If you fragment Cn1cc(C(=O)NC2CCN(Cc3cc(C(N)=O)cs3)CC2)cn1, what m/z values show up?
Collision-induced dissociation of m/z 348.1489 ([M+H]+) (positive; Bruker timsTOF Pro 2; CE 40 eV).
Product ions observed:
'82.065','3' (C5H8N+) / '85.011','4' (C4H5S+) / '109.040','22' (C5H5N2O+) / '113.006','35' (C5H5OS+) / '140.017','100' (C6H6NOS+)
